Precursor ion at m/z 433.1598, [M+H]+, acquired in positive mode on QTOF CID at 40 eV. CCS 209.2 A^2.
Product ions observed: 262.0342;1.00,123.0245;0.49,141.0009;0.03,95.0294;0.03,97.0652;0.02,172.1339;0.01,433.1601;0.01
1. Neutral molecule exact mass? 432.1519
2. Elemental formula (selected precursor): C22H26FN2O4S+
3. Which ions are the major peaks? 262.0342 C13H9FNO2S+; 123.0245 C7H4FO+
4. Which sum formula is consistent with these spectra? C22H25FN2O4S
5. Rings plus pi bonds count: 11
6. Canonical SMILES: Cc1cc(NC(=O)c2cccc(F)c2)sc1C(=O)N1CC(C)OC2(CCOCC2)C1
